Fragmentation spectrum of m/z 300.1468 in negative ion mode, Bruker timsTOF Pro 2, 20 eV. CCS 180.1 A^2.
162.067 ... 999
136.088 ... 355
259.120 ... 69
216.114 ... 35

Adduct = [M-H]-
Neutral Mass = 301.1539
Formula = C15H19N5O2
Precursor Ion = C15H18N5O2-
Smiles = Cc1noc(C2CC2)c1NC(=O)Nc1cc(C2CC2C)n[nH]1
